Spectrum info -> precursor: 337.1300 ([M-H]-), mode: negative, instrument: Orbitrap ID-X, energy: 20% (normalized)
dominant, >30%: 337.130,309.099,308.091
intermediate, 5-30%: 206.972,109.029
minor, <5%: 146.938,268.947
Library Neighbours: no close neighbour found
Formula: C18H18N4O3
Neutral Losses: C2H4 (ethylene) to 309.099
Smiles: CCOc1ccc(C(=O)Nc2cccc(-c3ncn[nH]3)c2)cc1OC
